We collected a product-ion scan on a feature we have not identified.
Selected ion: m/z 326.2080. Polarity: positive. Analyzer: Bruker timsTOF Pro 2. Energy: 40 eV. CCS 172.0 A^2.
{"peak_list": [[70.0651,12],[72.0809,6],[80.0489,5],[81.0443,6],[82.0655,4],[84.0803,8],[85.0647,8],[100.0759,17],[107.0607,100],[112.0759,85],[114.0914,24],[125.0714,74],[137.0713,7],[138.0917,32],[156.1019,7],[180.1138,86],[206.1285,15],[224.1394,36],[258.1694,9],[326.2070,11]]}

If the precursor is [M+H]+, then M = 326.2080 - 1.0073 = 325.2007 Da.
22 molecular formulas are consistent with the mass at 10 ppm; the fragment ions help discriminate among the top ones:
C16H27N3O4 +1.7 ppm, 95%
C14H24FN7O -5.9 ppm, 94%
C9H24FN9O3 +6.5 ppm, 42%
Fragment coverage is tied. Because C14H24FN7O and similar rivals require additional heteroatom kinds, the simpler C16H27N3O4 is chosen (+1.7 ppm; RDBE 5).
Main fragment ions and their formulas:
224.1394 C11H18N3O2+, loss of C5H10O2
180.1138 C9H14N3O+, loss of C7H14O3
138.0917 C8H12NO+, loss of C8H16N2O3
125.0714 C6H9N2O+, loss of C10H19NO3
114.0914 C6H12NO+, loss of C10H16N2O3
112.0759 C6H10NO+, loss of C10H18N2O3
107.0607 C6H7N2+, loss of C10H21NO4
Annotation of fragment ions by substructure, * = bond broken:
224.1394 *CC(O)CN1CCOC(Cn2cccn2)C1
180.1138 *CN1CCOC(Cn2cccn2)C1
114.0914 *CC1CN(C*)CCO1
112.0759 *CC1CN(C*)CCO1
The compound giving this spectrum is 1-[(oxolan-2-yl)methoxy]-3-{2-[(1H-pyrazol-1-yl)methyl]morpholin-4-yl}propan-2-ol, C16H27N3O4, SMILES OC(COCC1CCCO1)CN1CCOC(Cn2cccn2)C1.
